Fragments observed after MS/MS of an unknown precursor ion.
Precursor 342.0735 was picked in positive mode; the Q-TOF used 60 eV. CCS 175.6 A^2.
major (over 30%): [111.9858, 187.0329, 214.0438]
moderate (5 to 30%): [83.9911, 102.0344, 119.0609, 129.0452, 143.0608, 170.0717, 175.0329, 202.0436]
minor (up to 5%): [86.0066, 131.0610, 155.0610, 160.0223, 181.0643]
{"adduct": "[M+H]+", "neutral_mass": "341.0657", "precursor_ion": "C17H16N3OS2+", "formula": "C17H15N3OS2", "groups": "amide; aniline nitrogen; benzene ring; thiophene; thiazole", "smiles": "O=C(Nc1ccccc1N1CCc2sccc2C1)c1cscn1"}
